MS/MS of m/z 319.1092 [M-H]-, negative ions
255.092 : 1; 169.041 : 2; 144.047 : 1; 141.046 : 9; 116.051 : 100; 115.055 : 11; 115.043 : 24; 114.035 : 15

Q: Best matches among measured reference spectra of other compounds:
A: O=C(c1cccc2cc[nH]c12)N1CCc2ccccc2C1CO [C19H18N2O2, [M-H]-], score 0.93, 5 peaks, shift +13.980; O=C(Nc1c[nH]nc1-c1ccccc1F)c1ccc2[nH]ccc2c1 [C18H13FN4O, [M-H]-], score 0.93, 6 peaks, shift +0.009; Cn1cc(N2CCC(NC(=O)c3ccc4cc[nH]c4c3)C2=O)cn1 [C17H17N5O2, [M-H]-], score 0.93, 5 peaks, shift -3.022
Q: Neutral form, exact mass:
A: 320.1161
Q: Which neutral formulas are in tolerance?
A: C12H16N8OS (-0.9 ppm), C19H16N2O3 (+1.2 ppm), C17H13FN6 (-6.5 ppm), C14H22F2N2S2 (-8.7 ppm); 57 CHNOPSFCl formulas within 10 ppm
Q: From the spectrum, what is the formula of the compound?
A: C19H16N2O3
Q: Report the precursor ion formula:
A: C19H15N2O3-
Q: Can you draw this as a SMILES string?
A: O=C(O)C1Cc2ccccc2CN1C(=O)c1cccc2cc[nH]c12
Q: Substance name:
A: 2-(1H-indole-7-carbonyl)-1,2,3,4-tetrahydroisoquinoline-3-carboxylic acid
Q: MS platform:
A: Bruker timsTOF Pro 2
Q: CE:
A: 60 eV
Q: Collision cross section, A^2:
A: 175.7
